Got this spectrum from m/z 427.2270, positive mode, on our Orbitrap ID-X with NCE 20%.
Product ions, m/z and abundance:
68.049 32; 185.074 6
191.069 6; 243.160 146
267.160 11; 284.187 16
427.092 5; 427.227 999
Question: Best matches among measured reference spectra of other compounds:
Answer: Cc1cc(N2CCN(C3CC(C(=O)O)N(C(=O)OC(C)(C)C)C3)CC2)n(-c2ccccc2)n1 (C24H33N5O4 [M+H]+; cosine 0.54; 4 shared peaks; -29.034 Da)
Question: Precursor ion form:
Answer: [M+H]+
Question: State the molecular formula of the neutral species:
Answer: C22H30N6OS
Question: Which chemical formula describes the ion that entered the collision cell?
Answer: C22H31N6OS+
Question: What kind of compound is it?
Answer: Carboxylic acids and derivatives / Amino acids, peptides, and analogues
Question: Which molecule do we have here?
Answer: Teneligliptin
Question: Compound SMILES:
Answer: Cc1cc(N2CCN(C3CNC(C(=O)N4CCSC4)C3)CC2)n(-c2ccccc2)n1
